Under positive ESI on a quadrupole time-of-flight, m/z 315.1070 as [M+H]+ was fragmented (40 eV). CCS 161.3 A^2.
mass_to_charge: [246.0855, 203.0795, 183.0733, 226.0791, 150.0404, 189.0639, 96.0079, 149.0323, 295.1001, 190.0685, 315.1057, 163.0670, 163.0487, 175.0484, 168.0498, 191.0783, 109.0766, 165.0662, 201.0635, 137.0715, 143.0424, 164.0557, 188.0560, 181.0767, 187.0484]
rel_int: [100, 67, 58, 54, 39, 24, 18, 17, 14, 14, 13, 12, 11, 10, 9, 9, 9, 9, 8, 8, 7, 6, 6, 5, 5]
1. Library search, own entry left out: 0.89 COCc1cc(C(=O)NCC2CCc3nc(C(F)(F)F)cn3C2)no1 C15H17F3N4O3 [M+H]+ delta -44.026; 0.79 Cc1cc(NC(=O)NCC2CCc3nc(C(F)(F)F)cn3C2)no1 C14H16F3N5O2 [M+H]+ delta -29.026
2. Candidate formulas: C8H19FN6O2S2 (+0.7 ppm), C16H15FN4S (-1.3 ppm), C13H13F3N4O2 (+2.1 ppm), C14H22Cl2F2O (-5.9 ppm), C9H20Cl2N6O2 (-8.8 ppm); 54 CHNOPSFCl formulas within 10 ppm
3. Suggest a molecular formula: C13H13F3N4O2
4. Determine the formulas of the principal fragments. 246.0855 C10H11F3N3O+, 226.0791 C10H10F2N3O+, 203.0795 C9H10F3N2+, 189.0639 C8H8F3N2+, 183.0733 C9H9F2N2+, 150.0404 C5H5F3N2+, 149.0323 C5H4F3N2+, 96.0079 C4H2NO2+
5. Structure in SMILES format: n1occc1C(=O)NCC1CCc2nc(C(F)(F)F)cn2C1
